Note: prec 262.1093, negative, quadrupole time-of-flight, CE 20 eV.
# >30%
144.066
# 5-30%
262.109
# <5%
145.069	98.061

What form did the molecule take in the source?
[M-H]-
Which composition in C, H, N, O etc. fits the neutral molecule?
C14H17NO4
Annotated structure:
C1CCC(O)(C(=O)O)CN1C(=O)Cc1ccccc1
